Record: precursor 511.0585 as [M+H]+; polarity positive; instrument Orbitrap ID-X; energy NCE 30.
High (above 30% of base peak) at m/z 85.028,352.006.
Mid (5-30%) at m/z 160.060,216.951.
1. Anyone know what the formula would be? C18H19IN6O4
2. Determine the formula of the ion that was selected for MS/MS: C18H20IN6O4+
3. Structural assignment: CNC(=O)C1OC(n2cnc3c(NCc4cccc(I)c4)ncnc32)C(O)C1O
4. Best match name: Ib-meca
